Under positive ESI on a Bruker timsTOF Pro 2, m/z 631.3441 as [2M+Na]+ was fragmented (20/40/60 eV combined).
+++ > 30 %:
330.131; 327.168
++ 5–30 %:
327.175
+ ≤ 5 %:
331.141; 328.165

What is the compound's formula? C17H24N2O3. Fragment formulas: 327.168 C17H24N2NaO3+. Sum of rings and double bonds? 7.
